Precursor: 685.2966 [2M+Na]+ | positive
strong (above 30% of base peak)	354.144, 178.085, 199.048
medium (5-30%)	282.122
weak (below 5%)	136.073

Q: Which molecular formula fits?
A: C17H21N3O4
Q: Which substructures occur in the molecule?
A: carboxylic acid; amide; benzene ring; pyrazole
Q: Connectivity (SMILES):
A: Cn1nc(C(=O)N(CCC(=O)O)CC2CCCO2)c2ccccc21
Q: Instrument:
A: Bruker timsTOF Pro 2
Q: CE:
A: 60 eV
Q: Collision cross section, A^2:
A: 249.0
